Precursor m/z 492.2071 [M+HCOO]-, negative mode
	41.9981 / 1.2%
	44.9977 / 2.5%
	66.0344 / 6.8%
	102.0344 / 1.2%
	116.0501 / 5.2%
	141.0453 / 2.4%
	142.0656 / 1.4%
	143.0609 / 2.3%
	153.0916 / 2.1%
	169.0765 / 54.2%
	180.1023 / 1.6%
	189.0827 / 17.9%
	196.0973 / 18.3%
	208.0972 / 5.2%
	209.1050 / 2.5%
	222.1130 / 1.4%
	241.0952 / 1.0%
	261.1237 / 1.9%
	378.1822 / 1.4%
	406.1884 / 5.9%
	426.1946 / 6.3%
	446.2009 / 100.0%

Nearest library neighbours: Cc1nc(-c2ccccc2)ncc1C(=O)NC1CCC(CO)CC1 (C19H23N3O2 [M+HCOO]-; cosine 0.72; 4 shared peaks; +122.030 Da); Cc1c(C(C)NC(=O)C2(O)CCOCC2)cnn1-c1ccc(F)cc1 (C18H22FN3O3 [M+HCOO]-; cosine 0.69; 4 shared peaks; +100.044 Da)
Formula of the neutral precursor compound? C22H27F2N5O3
Name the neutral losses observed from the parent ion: CH2O2 (formic acid from the adduct) to 446.2009
Structure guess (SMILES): CC(F)(F)c1ccc(Cn2cc(CCNC(=O)C34CCC(C(=O)O)(CC3)CC4)nn2)nc1
Instrument: Orbitrap ID-X
Which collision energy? NCE 15/20/60 merged
